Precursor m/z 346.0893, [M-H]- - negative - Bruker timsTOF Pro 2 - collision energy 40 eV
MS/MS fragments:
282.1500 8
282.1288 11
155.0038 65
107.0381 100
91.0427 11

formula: C13H21N3O4S2
smiles: c1cc(S(=O)(=O)N2CCC(CN(C)C)C2)ccc1S(N)(=O)=O
